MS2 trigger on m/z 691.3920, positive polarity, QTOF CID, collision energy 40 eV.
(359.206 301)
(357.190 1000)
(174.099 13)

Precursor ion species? [2M+Na]+
What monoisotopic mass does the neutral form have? 334.2005
Candidate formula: C17H26N4O3
Which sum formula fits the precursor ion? C34H52N8NaO6+
Major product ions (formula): 357.190 C17H26N4NaO3+
SMILES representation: O1C(C)Cc2c(C(=O)N(C)C3(C(N)=O)CCCC3)nn(C)c2C1C
Name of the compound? rac-(5R,7S)-N-(1-carbamoylcyclopentyl)-N,1,5,7-tetramethyl-1H,4H,5H,7H-pyrano[3,4-c]pyrazole-3-carboxamide
